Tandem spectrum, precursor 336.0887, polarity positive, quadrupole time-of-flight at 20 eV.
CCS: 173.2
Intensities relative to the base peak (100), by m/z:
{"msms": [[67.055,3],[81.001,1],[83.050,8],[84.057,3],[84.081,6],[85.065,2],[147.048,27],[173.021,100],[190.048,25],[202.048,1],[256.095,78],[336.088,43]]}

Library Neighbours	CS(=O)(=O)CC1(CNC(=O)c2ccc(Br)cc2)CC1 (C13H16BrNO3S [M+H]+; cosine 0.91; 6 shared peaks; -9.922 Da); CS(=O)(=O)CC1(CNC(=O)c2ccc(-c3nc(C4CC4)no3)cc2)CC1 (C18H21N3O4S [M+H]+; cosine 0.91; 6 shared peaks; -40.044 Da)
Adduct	[M+H]+
Neutral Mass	335.0803
Candidate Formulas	C14H16F3NO3S (+3.4 ppm), C12H18F5NS2 (+4.0 ppm), C8H19ClFN5O4S (-4.8 ppm), C9H23ClN3O4PS (-6.3 ppm), C9H19F2N3O4S2 (+8.7 ppm); 79 CHNOPSFCl formulas within 10 ppm
Formula	C14H16F3NO3S
Smiles	CS(=O)(=O)CC1(CNC(=O)c2ccc(C(F)(F)F)cc2)CC1
Name	N-{[1-(methanesulfonylmethyl)cyclopropyl]methyl}-4-(trifluoromethyl)benzamide
